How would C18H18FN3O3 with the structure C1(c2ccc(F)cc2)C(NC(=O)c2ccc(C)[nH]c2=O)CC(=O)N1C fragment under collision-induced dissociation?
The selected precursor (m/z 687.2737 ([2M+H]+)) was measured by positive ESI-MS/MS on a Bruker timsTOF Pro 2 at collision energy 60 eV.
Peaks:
{"mz_values": [192.0819, 136.0394, 209.1064, 153.0672, 178.0660, 108.0472, 285.1037], "intensity_values": [100, 99, 25, 20, 9, 6, 6], "label": ["C11H11FNO+", "C7H6NO2+", "C14H13N2+", "", "C10H9FNO+", "", "C16H14FN2O2+"]}
CCS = 263.5
